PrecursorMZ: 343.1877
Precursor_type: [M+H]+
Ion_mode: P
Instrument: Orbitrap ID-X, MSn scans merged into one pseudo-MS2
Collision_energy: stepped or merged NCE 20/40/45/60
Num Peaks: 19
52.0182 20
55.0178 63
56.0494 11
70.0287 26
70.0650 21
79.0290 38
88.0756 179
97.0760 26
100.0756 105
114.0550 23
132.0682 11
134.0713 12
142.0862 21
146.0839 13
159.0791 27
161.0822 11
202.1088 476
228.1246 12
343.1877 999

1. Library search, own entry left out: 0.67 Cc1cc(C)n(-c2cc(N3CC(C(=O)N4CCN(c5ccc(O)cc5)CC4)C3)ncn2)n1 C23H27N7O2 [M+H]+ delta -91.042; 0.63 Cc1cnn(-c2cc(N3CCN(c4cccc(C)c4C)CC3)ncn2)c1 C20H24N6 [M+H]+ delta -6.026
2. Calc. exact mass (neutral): 342.1804
3. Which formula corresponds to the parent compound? C17H22N6O2
4. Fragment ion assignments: 202.1088 C10H12N5+; 100.0756 C5H10NO+; 88.0756 C4H10NO+; 79.0290 C4H3N2+; 55.0178 C3H3O+
5. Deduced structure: Cc1cc(C)n(-c2cc(N3CC(C(=O)N4CCOCC4)C3)ncn2)n1
